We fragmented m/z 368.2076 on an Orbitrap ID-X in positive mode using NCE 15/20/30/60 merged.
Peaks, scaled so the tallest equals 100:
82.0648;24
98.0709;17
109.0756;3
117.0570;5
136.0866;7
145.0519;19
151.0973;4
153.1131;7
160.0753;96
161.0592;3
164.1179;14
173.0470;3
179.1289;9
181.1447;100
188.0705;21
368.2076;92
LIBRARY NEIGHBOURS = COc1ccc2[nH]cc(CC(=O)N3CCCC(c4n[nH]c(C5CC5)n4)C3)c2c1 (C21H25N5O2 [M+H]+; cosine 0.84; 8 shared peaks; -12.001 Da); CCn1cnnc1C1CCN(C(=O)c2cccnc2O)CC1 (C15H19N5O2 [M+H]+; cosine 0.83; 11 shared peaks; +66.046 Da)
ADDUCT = [M+H]+
NEUTRAL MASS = 367.2008
CANDIDATE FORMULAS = C15H26ClN9 (+1.0 ppm), C20H25N5O2 (-1.4 ppm), C17H34FNO2S2 (-3.2 ppm); 18 CHNOPSFCl formulas within 5 ppm
FORMULA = C20H25N5O2
SMILES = CCn1cnnc1C1CCN(C(=O)Cc2c[nH]c3ccc(OC)cc23)CC1
NAME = 1-[4-(4-ethyl-4H-1,2,4-triazol-3-yl)piperidin-1-yl]-2-(5-methoxy-1H-indol-3-yl)ethan-1-one
